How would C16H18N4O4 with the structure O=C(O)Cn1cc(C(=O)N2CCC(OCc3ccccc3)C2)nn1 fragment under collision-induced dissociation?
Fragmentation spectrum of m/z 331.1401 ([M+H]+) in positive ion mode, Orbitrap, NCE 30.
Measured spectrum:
picco 68.0491 int. 2
picco 70.0647 int. 4
picco 82.0283 int. 7
picco 86.0595 int. 2
picco 91.0537 int. 100
picco 114.0545 int. 3
picco 128.0337 int. 8
